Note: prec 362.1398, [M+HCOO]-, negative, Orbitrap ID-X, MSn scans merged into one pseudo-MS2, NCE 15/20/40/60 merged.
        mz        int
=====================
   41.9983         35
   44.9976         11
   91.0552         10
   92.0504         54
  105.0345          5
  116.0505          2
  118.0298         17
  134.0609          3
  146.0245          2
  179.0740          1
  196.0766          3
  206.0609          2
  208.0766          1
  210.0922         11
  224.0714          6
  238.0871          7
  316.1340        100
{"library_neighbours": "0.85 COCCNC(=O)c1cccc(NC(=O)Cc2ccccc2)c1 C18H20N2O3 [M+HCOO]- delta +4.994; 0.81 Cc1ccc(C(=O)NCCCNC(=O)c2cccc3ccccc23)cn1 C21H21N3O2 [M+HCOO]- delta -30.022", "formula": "C21H19NO2", "fragments": "316.1340 C21H18NO2-; 92.0504 C6H6N-; 41.9983 CNO-", "smiles": "C(O)(c1ccccc1)c1cccc(NC(=O)c2ccc(C)cc2)c1", "name": "N-{3-[hydroxy(phenyl)methyl]phenyl}-4-methylbenzamide"}
